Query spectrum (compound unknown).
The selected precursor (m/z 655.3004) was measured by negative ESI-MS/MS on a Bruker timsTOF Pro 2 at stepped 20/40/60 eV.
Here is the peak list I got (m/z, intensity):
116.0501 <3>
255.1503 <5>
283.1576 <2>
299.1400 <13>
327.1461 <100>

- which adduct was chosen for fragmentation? [2M-H]-
- Molecular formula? C17H20N4O3
- Canonical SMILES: O=C(O)CCC1CCCN(C(=O)c2ccc(-n3ccnn3)cc2)C1
